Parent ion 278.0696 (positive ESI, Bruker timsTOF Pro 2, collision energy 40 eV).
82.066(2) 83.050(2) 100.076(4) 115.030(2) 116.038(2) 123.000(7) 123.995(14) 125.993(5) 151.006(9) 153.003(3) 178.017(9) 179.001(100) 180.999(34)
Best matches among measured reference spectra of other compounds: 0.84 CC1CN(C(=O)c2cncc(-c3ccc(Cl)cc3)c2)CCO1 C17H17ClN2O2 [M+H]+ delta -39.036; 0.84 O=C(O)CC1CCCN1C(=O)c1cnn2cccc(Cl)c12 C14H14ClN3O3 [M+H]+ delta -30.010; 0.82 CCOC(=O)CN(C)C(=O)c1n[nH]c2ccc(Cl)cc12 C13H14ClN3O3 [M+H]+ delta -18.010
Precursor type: [M+H]+
Formula: C13H12ClN3O2
Product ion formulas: 179.001 C8H4ClN2O+; 178.017 C8H5ClN3+; 151.006 C7H4ClN2+
Rings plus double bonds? 9
Structure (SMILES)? c1c(Cl)ccc2[nH]nc(C(=O)N3C4COCC3C4)c12
